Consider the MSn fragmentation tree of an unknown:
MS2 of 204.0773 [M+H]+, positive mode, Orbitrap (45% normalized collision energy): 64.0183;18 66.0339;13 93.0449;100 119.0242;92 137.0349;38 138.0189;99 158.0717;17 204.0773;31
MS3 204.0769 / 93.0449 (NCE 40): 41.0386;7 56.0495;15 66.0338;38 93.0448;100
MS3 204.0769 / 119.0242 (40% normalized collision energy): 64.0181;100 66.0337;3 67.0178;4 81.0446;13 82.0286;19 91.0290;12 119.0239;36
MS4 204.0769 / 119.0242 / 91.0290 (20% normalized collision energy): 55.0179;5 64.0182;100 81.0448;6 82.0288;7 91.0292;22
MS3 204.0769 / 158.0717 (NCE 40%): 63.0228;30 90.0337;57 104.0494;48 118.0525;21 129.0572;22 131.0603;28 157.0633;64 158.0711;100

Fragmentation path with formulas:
C10H10N3O2+, minus CH2O2 gives C9H8N3+
Formula	C10H9N3O2
Smiles	O=C(O)c1ccc2nnc(C3CC3)n2c1
